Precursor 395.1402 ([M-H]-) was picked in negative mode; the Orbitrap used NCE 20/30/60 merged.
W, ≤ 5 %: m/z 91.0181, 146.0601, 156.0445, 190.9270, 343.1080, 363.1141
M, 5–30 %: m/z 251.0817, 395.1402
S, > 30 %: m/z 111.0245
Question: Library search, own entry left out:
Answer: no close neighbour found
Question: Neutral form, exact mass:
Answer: 396.1485
Question: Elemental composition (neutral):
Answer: C22H21FN2O4
Question: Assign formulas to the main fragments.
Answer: 363.1141 C21H16FN2O3-; 343.1080 C21H15N2O3-; 251.0817 C15H11N2O2-; 156.0445 C10H6NO-; 146.0601 C9H8NO-
Question: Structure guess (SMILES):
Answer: COC(=O)C1CC(Oc2ccccc2F)CN1C(=O)Cc1c[nH]c2ccccc12
